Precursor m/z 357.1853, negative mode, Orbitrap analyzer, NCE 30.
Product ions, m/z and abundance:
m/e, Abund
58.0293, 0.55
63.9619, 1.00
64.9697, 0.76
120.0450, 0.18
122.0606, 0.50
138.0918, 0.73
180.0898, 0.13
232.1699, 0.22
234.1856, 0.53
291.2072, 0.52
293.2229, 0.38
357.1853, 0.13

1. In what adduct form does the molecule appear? [M-H]-
2. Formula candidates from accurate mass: C17H30N2O4S (-0.1 ppm), C17H27F5O2 (-1.5 ppm), C10H25ClF2N10 (+1.5 ppm), C10H30N8O2S2 (-2.1 ppm); 28 CHNOPSFCl formulas within 5 ppm
3. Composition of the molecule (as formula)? C17H30N2O4S
4. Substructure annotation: amide; sulfone
5. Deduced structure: CC(=O)N1CC2(C1)C(C(=O)NC(C)(C)CC(C)(C)C)CCS2(=O)=O
6. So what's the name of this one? 2-acetyl-5,5-dioxo-N-(2,4,4-trimethylpentan-2-yl)-5lambda6-thia-2-azaspiro[3.4]octane-8-carboxamide
